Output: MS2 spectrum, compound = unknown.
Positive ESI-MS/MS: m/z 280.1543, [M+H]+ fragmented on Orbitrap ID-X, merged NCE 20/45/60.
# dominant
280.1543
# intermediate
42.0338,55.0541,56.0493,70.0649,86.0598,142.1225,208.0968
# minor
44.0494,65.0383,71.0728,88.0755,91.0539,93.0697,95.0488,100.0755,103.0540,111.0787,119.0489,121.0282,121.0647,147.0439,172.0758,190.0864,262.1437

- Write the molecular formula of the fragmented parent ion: C15H22NO4+
- Assign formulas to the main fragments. 208.0968 C11H14NO3+, 142.1225 C8H16NO+, 86.0598 C4H8NO+, 70.0649 C4H8N+, 42.0338 C2H4N+
- Lost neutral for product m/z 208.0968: C4H8O
- Structurally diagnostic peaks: 100.0755 = methylene-morpholinium
- Which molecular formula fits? C15H21NO4
- Calc. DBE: 6
- Tentative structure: c1ccc(OCCN2CCOCC2CC)cc1C(=O)O
